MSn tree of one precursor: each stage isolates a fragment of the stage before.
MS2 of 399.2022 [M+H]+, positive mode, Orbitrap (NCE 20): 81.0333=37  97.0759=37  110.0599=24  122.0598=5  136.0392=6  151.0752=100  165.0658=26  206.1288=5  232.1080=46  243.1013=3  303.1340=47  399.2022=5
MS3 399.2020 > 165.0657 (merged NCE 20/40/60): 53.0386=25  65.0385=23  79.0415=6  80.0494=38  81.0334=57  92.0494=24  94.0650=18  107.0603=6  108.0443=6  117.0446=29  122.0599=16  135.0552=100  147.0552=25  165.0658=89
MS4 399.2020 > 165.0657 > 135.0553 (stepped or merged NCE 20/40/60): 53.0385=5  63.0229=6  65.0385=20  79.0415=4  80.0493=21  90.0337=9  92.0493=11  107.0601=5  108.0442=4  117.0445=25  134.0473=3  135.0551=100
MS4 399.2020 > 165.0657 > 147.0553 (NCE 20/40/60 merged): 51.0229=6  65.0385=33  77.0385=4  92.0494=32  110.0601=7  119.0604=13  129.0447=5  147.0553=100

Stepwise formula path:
C21H27N4O4+ -(C13H18N2O2)-> C8H9N2O2+ -(CH2O)-> C7H7N2O+
C21H27N4O4+ -(C13H18N2O2)-> C8H9N2O2+ -(H2O)-> C8H7N2O+
Q: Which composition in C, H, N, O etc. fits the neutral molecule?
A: C21H26N4O4
Q: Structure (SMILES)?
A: COc1ccc(CNC(=O)NCC(c2ccco2)n2nc(C)cc2C)cc1OC
